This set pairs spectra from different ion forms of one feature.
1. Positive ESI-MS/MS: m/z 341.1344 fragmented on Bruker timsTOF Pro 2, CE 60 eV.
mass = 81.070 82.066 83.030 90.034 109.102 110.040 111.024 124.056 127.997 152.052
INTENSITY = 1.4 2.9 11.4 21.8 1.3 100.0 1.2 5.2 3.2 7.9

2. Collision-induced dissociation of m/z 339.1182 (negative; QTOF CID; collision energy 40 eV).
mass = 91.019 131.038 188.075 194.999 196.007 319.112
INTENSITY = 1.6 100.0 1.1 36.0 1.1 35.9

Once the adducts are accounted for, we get 340.1271 from 341.1344 as [M+H]+; 340.1255 from 339.1182 as [M-H]-.
Q: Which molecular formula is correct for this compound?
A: C16H21FN2O3S
Q: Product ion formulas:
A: from the [M-H]- precursor, 319.112 C16H19N2O3S-, 194.999 C8H5NO3S-, 131.038 C8H5NO-
Q: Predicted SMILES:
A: CC(=O)Nc1cc(S(=O)(=O)N2CCC3CCCCC32)ccc1F
